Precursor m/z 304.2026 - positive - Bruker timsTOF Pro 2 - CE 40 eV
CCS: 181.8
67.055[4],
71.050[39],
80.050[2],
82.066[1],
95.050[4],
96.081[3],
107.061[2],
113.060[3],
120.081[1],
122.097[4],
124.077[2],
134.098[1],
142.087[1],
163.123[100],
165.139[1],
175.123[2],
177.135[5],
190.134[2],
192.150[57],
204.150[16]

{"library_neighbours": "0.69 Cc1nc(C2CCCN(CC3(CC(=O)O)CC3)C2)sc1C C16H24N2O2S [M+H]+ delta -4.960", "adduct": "[M+H]+", "candidate_formulas": "C17H25N3O2 (+2.1 ppm), C15H30NO3P (-3.3 ppm), C12H25F4N3O (+6.4 ppm), C14H29N3O2S (-9.0 ppm), C12H23F2N7 (-9.8 ppm); 10 CHNOPSFCl formulas within 10 ppm", "formula": "C17H25N3O2", "name": "2-[1-({2-tert-butyl-5H,6H,7H,8H-pyrido[4,3-d]pyrimidin-6-yl}methyl)cyclopropyl]acetic acid", "smiles": "CC(C)(C)c1ncc2c(n1)CCN(CC1(CC(=O)O)CC1)C2"}
